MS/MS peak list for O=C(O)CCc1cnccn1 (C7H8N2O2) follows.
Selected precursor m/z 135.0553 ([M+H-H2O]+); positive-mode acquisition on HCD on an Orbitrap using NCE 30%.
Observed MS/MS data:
Low abundance (<5%) | 53.038
Less abundant (5-30%) | 135.055 80.049 97.039
Abundant (>30%) | 107.060
